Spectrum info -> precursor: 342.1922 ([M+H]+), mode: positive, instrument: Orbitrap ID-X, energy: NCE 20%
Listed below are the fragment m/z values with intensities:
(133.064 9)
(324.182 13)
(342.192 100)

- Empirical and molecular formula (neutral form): C18H23N5O2
- Which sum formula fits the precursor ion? C18H24N5O2+
- Top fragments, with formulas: 324.182 C18H22N5O+; 133.064 C9H9O+
- Assigned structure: c1(CNC(=O)c2ccc(CC)cc2)nc(OC)nc(N2CCCC2)n1
